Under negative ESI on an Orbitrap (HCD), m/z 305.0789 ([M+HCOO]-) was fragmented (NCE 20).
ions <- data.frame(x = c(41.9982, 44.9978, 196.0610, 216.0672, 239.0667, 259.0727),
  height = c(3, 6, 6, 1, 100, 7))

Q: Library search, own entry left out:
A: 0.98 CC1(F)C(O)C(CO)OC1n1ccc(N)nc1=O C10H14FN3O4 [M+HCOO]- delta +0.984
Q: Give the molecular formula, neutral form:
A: C10H13FN2O5
Q: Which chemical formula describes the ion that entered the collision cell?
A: C11H14FN2O7-
Q: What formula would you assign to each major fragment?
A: 259.0727 C10H12FN2O5-; 239.0667 C10H11N2O5-; 196.0610 C9H10NO4-
Q: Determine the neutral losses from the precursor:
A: CH2O2 (formic acid from the adduct) to 259.0727
Q: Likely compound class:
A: Pyrimidine 2-deoxyribonucleosides
Q: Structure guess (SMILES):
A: CC1(F)C(O)C(CO)OC1n1ccc(=O)[nH]c1=O
